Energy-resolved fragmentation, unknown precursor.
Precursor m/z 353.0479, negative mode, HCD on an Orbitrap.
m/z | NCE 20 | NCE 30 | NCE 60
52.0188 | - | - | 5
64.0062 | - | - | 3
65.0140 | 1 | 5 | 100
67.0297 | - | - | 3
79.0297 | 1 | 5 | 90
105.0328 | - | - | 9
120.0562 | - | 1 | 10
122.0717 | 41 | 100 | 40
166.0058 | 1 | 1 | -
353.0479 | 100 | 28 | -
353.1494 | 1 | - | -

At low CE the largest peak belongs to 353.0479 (C14H14ClN4O3S-); by high CE, 65.0140 (C3HN2-) is largest.
{"adduct": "[M-H]-", "formula": "C14H15ClN4O3S", "smiles": "Cc1ccc(Cl)cc1NC(=O)c1cc2n(n1)CCN(C)S2(=O)=O"}
